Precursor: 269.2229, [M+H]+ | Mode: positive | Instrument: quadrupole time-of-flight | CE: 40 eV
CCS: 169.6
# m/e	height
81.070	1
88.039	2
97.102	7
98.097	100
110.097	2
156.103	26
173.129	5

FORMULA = C15H28N2O2
GROUPS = amide; primary amine; piperidine
SMILES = CC1CCCCC1OCC(=O)N1CCC(N)CC1C
